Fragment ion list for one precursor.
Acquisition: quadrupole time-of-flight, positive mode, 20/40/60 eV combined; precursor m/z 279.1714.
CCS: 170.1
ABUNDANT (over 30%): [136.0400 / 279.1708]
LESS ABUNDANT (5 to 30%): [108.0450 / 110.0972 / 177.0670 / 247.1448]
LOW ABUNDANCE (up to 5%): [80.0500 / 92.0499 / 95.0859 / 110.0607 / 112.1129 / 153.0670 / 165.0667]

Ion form [M+H]+; neutral M computed as 279.1714 - 1.0073 = 278.1641.
Against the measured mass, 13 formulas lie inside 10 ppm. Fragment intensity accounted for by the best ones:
C8H22N8OS +1.4 ppm, 77%
C15H22N2O3 +3.9 ppm, 100%
C10H23ClN6O +7.0 ppm, 71%
C8H19FN8O2 +9.4 ppm, 37%
Formula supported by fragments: C15H22N2O3, +3.9 ppm, RDBE 6.
Consistent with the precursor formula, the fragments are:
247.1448 C14H19N2O2+, loss of methanol (CH4O)
177.0670 C9H9N2O2+, loss of C6H14O
136.0400 C7H6NO2+, loss of C8H17NO
112.1129 C7H14N+, loss of C8H9NO3
110.0972 C7H12N+, loss of C8H11NO3
110.0607 C6H8NO+, loss of C9H15NO2
108.0450 C6H6NO+, loss of C9H17NO2
Which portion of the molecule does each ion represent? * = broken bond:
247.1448 *CC1CCCN(C(=O)c2cc(C)nc(O)c2)CC1
136.0400 *C(=O)c1cc(C)nc(O)c1
112.1129 *CC1CCCN(*)CC1
110.0972 *CC1CCCN(*)CC1
Candidate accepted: C1CCC(COC)CCN1C(=O)c1cc(C)nc(O)c1, C15H22N2O3.
